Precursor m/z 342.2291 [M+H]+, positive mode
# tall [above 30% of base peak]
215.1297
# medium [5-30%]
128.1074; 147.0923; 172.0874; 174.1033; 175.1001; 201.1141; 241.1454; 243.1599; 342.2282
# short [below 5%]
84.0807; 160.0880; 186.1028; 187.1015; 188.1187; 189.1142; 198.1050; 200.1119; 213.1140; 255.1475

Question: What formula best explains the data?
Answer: C19H27N5O
Question: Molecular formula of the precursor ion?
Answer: C19H28N5O+
Question: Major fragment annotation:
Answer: 241.1454 C14H17N4+, 215.1297 C12H15N4+, 174.1033 C10H12N3+
Question: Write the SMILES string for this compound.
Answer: Cc1cc(C)n(-c2ccc(N3CCN(CC4CCOC4)CC3)nc2)n1
Question: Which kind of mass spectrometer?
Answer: Bruker timsTOF Pro 2
Question: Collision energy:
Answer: 40 eV
Question: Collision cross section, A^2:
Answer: 175.7
